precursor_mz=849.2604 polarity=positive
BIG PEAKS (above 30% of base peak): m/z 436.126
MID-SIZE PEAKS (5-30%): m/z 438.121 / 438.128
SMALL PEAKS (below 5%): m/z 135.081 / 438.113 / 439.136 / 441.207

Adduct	[2M+Na]+
Formula	C19H20ClN7O2
Smiles	Cn1nnc2cc(C(=O)NCC(=O)N3CCN(c4ccc(Cl)cc4)CC3)cnc21
Instrument	Bruker timsTOF Pro 2
Collision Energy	20/40/60 eV combined
Ccs	282.8
